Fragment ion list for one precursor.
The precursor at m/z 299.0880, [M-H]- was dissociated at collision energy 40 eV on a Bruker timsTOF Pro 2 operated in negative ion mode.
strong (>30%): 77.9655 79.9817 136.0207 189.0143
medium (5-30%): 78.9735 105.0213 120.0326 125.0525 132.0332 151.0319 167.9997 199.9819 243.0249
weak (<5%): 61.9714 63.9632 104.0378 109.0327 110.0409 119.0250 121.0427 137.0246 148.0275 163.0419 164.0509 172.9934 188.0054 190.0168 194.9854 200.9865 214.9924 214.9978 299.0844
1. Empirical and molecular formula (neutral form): C13H17FN2O3S
2. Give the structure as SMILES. c1(NC(=O)C(C)CC(=C)C)ccc(F)c(S(N)(=O)=O)c1
